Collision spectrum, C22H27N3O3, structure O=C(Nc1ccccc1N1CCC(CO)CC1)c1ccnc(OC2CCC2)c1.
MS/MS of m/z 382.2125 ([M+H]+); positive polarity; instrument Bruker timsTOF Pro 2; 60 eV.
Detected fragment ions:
94.0293 60
119.0614 41
122.0242 100
132.0697 20
171.0930 40
173.1084 35
201.1034 27
203.1186 34
CCS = 201.4
